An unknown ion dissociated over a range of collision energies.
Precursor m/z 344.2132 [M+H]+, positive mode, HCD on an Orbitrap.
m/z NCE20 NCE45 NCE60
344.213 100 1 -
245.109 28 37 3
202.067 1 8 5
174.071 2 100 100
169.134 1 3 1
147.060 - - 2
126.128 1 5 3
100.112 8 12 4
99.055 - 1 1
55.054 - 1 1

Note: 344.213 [C20H27FN3O+] is the top peak at low CE, replaced by 174.071 [C11H9FN+] once the energy is high.
1. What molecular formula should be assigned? C20H26FN3O
2. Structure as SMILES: C1CCCN(CCNC(=O)Cc2cccn2-c2ccc(F)cc2)C1C
3. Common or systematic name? 2-[1-(4-FLUOROPHENYL)-1H-PYRROL-2-YL]-N-[2-(2-METHYLPIPERIDIN-1-YL)ETHYL]ACETAMIDE
